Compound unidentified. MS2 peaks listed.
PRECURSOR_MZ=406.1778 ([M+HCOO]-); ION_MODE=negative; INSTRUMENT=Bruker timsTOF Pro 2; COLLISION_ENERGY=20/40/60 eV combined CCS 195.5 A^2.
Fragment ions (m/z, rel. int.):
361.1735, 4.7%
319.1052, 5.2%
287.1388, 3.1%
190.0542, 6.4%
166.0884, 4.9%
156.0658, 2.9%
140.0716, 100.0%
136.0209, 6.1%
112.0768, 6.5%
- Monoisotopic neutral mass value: 361.1802
- Annotated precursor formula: C20H25FN3O5-
- Which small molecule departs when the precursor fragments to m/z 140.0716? C13H15FN2O3
- Elemental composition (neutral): C19H24FN3O3
- Functional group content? amide; benzene ring; piperidine; aryl fluoride
- Proposed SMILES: CCCNC(=O)CCC(=O)N1CCC(c2noc3cc(F)ccc23)CC1
